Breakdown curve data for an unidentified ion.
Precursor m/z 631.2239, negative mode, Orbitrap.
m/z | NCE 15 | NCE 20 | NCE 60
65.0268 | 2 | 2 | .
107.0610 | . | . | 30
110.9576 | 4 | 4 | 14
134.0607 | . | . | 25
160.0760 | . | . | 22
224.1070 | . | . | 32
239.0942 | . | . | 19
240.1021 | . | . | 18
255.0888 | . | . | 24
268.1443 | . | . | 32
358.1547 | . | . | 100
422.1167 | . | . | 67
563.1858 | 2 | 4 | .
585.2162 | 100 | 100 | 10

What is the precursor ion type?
[M+HCOO]-
Peak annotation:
585.2162 C32H33N4O5S-; 422.1167 C22H20N3O4S-; 268.1443 C16H18N3O-; 160.0760 C10H10NO-; 134.0607 C8H8NO-; 107.0610 C6H7N2-
State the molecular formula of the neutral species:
C32H34N4O5S
Which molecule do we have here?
Orexin 2 Receptor Agonist
Proposed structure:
COc1ccc(-c2cccc(C(=O)N(C)C)c2)cc1S(=O)(=O)Nc1cccc(NCCNC(=O)c2cccc(C)c2)c1
